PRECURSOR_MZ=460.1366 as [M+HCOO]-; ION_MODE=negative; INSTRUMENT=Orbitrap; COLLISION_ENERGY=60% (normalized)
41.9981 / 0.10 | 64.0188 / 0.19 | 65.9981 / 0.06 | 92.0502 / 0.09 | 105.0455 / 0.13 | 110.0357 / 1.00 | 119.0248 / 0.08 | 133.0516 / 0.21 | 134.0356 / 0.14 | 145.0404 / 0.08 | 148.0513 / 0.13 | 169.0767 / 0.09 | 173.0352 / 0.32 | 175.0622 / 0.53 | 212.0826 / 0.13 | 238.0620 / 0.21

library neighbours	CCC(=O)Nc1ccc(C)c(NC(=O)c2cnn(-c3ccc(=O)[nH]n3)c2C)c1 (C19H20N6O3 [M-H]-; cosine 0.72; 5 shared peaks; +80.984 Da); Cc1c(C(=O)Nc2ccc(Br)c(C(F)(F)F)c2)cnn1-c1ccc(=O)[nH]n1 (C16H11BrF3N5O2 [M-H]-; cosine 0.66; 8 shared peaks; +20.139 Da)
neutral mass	415.1393
candidate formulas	C21H17N7O3 (-2.1 ppm), C14H22N7O6P (+3.6 ppm), C12H24F2N7O3PS (+4.1 ppm); 82 CHNOPSFCl formulas within 5 ppm
formula	C21H17N7O3
smiles	N(C(=O)c1cccc(NC(=O)c2cnn(-c3ccc(=O)[nH]n3)c2C)c1)c1ccncc1
